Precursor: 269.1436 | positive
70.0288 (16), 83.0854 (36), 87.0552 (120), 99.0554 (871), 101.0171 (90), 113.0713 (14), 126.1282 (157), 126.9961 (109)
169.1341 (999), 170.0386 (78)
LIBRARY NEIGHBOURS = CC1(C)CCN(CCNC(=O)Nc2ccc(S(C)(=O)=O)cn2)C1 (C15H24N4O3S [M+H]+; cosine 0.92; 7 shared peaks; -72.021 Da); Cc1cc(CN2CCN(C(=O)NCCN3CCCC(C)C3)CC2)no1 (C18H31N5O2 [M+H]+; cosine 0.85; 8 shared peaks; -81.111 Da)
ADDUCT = [M+H]+
CANDIDATE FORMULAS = C13H26Cl2O (+0.9 ppm), C12H20N4OS (+2.0 ppm), C10H22FN2O3P (+4.2 ppm); 16 CHNOPSFCl formulas within 10 ppm
FORMULA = C12H20N4OS
SMILES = c1(NC(=O)NCCN2CCCCC2C)nccs1
INSTRUMENT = Bruker timsTOF Pro 2
COLLISION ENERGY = 40 eV
CCS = 159.9
